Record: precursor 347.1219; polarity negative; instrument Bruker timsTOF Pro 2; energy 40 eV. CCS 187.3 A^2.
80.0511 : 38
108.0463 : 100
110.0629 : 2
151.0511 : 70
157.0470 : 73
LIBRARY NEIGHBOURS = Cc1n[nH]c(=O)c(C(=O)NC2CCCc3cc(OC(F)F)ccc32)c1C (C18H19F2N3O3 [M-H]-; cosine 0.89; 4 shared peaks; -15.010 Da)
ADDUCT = [M-H]-
FORMULA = C18H18F2N2O3
NAME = N-[6-(difluoromethoxy)-1,2,3,4-tetrahydronaphthalen-1-yl]-1-methyl-2-oxo-1,2-dihydropyridine-4-carboxamide
SMILES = Cn1ccc(C(=O)NC2CCCc3cc(OC(F)F)ccc32)cc1=O
